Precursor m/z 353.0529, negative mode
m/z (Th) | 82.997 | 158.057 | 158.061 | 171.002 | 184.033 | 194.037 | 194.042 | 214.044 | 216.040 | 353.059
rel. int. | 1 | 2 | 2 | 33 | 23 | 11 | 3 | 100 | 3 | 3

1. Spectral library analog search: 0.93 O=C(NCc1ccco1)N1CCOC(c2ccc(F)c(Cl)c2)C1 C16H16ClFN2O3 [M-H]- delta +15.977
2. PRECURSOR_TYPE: [M-H]-
3. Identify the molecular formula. C16H16ClFN2O2S
4. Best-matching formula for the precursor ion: C16H15ClFN2O2S-
5. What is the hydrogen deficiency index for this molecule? 9
6. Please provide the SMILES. O=C(NCc1cccs1)N1CCOC(c2ccc(F)c(Cl)c2)C1
7. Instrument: Bruker timsTOF Pro 2
8. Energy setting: 20 eV
9. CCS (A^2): 182.2
